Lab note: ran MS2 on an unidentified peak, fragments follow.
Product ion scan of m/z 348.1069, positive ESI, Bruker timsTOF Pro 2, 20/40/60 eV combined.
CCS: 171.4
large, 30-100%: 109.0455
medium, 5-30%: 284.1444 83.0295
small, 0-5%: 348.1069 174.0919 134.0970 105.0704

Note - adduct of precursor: [M+H]+
Which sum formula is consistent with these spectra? C18H18FNO3S
Structure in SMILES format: O=C(CS(=O)(=O)Cc1ccc(F)cc1)N1CCc2ccccc2C1
What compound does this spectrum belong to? 2-[(4-fluorophenyl)methanesulfonyl]-1-(1,2,3,4-tetrahydroisoquinolin-2-yl)ethan-1-one
